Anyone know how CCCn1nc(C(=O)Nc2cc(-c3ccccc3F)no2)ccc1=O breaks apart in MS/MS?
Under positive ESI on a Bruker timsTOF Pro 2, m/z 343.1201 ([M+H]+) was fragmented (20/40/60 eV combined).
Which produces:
(95.013, 0.224) | (95.025, 0.043) | (107.029, 0.042) | (109.043, 0.024) | (122.036, 0.081) | (123.020, 0.140) | (134.041, 0.147) | (140.046, 0.048) | (161.051, 0.021) | (162.036, 0.148) | (164.082, 0.049) | (165.067, 0.326) | (166.026, 0.028) | (180.042, 0.115) | (182.093, 0.038) | (208.073, 0.042) | (222.088, 0.109) | (258.068, 0.034) | (300.114, 0.079) | (343.121, 1.000)
CCS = 183.6
